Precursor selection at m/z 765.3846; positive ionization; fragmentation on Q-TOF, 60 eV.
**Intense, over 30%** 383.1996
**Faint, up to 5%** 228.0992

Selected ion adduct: [2M+H]+
What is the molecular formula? C22H26N2O4
